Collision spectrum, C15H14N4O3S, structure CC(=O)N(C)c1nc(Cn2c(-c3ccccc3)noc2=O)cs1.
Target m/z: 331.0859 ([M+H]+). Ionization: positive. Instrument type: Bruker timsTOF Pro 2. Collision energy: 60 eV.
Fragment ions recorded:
1) {127.0333, 100}
2) {83.0617, 93}
3) {100.0225, 54}
4) {86.0069, 21}
5) {128.0165, 14}
6) {73.0118, 12}
7) {110.0075, 10}
8) {70.9965, 10}
9) {129.0213, 9}
10) {70.9991, 6}
Collision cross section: 173.4
